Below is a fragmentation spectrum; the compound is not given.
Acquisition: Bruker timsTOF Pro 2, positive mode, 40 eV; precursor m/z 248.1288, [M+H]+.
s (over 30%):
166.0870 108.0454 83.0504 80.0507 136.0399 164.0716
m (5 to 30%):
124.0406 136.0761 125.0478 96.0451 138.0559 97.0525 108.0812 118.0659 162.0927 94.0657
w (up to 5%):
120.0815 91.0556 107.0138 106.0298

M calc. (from [M+H]+): 248.1288 - 1.0073 = 247.1215 Da
Candidates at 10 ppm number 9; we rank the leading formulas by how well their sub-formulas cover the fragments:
C14H17NO3 +2.8 ppm, 100%
C7H17N7OS 0.0 ppm, 89%
C7H14FN7O2 +9.0 ppm, 88%
C8H18N5O2P +6.9 ppm, 87%
C9H18ClN5O +6.2 ppm, 77%
With C14H17NO3, the peak at m/z 118.0659 becomes C8H8N+; with C7H17N7OS it stays unassigned.
The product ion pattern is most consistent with C14H17NO3 (mass error +2.8 ppm, RDBE 7).
Interpretation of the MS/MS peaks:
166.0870 C9H12NO2+, loss of C5H6O
164.0716 C9H10NO2+, loss of C5H8O
136.0761 C8H10NO+, loss of C6H8O2
136.0399 C7H6NO2+, loss of C7H12O
125.0478 C6H7NO2+, loss of C8H11O
124.0406 C6H6NO2+, loss of C8H12O
108.0454 C6H6NO+, loss of C8H12O2
83.0504 C5H7O+, loss of C9H11NO2
80.0507 C5H6N+, loss of C9H12O3
Annotation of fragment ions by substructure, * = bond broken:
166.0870 *Nc1ccc2c(c1)OCCCO2
164.0716 *Nc1ccc2c(c1)OCCCO2
83.0504 *C(=O)C1CC1C
Answer: C14H17NO3, CC1CC1C(=O)Nc1ccc2c(c1)OCCCO2
WARNING: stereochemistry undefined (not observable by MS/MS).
